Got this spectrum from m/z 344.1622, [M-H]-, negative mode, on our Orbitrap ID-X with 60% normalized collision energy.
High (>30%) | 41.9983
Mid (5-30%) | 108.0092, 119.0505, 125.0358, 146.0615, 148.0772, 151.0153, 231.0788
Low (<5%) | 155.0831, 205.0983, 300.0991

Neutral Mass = 345.1689
Precursor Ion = C18H22N3O4-
Formula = C18H23N3O4
Rdbe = 9
Smiles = c1cc(O)cc2c1CCN(C(=O)CN1C(=O)NC(CC)(CC)C1=O)C2
